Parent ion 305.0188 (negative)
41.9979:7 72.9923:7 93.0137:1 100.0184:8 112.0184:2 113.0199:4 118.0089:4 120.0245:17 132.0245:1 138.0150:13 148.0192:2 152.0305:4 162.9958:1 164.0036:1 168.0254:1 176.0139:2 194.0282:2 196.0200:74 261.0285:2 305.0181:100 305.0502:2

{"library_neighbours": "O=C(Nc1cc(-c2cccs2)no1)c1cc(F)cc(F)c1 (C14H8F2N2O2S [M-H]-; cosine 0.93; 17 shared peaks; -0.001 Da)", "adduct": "[M-H]-", "neutral_mass": "306.0275", "candidate_formulas": "C19H8ClFO (+4.3 ppm), C14H8F2N2O2S (-4.5 ppm), C8H16ClFN2O3S2 (-4.6 ppm); 43 CHNOPSFCl formulas within 5 ppm", "formula": "C14H8F2N2O2S", "precursor_ion": "C14H7F2N2O2S-", "fragments": "138.0150 C7H2F2N-; 120.0245 C7H3FN-; 118.0089 C7HFN-; 41.9979 CNO-", "smiles": "O=C(Nc1cc(-c2ccsc2)no1)c1ccc(F)c(F)c1", "instrument": "Orbitrap ID-X", "collision_energy": "stepped or merged NCE 20/30/60"}
